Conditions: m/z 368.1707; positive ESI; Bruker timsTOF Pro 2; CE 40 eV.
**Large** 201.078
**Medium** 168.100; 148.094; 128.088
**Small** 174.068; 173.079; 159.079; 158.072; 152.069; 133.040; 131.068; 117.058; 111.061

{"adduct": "[M+H]+", "formula": "C17H20F3N5O", "groups": "urea; pyridine; pyrrolidine; pyrazole; trifluoromethyl", "smiles": "C1CN(C(=O)NCc2ccnc(-n3cccn3)c2)C(C)(C)C1C(F)(F)F", "name": "2,2-dimethyl-N-{[2-(1H-pyrazol-1-yl)pyridin-4-yl]methyl}-3-(trifluoromethyl)pyrrolidine-1-carboxamide"}
